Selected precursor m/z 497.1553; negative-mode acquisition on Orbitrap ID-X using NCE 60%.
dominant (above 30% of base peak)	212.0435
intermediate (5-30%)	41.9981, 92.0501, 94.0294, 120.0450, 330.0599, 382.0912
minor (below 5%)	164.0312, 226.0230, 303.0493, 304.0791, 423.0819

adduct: [M-H]-
formula: C24H21F3N6O3
smiles: CCOCCn1cc(C(=O)Nc2ccc(-n3nc(-c4cccnc4)cc3C(F)(F)F)cn2)ccc1=O
